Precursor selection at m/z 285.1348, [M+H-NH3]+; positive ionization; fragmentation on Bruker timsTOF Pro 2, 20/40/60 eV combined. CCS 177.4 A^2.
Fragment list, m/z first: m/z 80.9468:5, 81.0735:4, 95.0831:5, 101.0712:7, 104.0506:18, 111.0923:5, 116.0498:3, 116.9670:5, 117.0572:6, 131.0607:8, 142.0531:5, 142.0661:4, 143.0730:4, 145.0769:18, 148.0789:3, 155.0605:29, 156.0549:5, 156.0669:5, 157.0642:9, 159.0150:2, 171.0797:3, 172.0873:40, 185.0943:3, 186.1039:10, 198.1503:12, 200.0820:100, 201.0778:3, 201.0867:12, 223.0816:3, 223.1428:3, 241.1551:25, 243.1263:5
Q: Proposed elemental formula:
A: C15H19N5O2
Q: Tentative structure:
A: CN(CCC(N)=O)C(=O)c1cccc(Nc2cnn(C)c2)c1
